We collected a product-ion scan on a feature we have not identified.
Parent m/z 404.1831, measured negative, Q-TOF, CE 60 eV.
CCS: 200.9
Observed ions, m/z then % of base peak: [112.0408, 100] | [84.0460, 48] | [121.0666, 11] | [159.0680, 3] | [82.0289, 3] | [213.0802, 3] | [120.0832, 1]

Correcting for [M+HCOO]-, the parent compound comes out at 404.1831 - 44.9982 = 359.1849 Da.
Only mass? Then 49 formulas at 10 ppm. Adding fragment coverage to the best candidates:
C12H25N9O2S -0.8 ppm, 100%
C19H25N3O4 +1.1 ppm, 100%
C16H26FN3O5 -2.1 ppm, 100%
C20H21N7 -2.6 ppm, 100%
C22H24F3N -3.3 ppm, 100%
Fragment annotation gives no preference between C19H25N3O4 and C20H21N7; C19H25N3O4 is the formula (+1.1 ppm, RDBE 9).
The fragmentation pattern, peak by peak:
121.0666 C8H9O-, loss of C12H17N3O5
112.0408 C5H6NO2-, loss of C15H20N2O4
84.0460 C4H6NO-, loss of C16H20N2O5
Fragmentation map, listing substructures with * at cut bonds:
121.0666 *Oc1ccc(C)cc1C
Compound: CNC(=O)C1CC(=O)N(C2CN(C(=O)COc3ccc(C)cc3C)C2)C1; Formula: C19H25N3O4
Note: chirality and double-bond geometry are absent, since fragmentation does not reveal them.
